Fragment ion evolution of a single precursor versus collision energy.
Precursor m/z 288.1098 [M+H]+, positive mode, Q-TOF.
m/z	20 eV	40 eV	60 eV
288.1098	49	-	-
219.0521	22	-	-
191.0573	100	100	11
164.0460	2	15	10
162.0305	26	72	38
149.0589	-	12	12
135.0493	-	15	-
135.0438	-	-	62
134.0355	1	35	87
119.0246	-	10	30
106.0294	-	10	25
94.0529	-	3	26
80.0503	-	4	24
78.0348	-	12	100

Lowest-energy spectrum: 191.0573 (C8H7N4O2+) on top. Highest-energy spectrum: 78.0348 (C5H4N+) on top.
FRAGMENTS	219.0521 C9H7N4O3+, 191.0573 C8H7N4O2+, 164.0460 C7H6N3O2+, 162.0305 C7H4N3O2+, 134.0355 C6H4N3O+, 119.0246 C6H3N2O+, 106.0294 C6H4NO+, 94.0529 C5H6N2+
FORMULA	C13H13N5O3
SMILES	O=C(c1ccc2n[nH]c(=O)n2c1)N1CC(=O)N(C2CC2)C1
